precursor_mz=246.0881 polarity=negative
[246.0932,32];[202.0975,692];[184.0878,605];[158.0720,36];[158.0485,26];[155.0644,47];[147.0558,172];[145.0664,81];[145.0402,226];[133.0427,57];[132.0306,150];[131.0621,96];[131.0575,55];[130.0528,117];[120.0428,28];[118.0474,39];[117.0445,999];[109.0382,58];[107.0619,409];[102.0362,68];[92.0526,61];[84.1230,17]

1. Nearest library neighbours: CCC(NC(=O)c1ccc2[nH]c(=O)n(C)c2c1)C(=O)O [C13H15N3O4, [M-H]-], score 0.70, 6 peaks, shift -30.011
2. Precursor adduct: [M-H]-
3. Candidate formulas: C9H17ClF3NO (+1.2 ppm), C12H13N3O3 (-1.3 ppm), C7H13F4N3O2 (+4.0 ppm), C12H16ClF2N (+5.8 ppm); 13 CHNOPSFCl formulas within 10 ppm
4. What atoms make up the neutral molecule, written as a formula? C12H13N3O3
5. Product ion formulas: 202.0975 C11H12N3O-, 184.0878 C11H10N3-, 147.0558 C8H7N2O-, 145.0402 C8H5N2O-, 131.0621 C8H7N2-, 117.0445 C7H5N2-, 102.0362 C7H4N-, 92.0526 C6H6N-
6. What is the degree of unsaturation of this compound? 8
7. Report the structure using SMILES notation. O=C(O)c1cccc2nc(N3CCNCC3)oc12
8. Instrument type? Bruker timsTOF Pro 2
9. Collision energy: stepped 20/40/60 eV
10. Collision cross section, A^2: 164.4
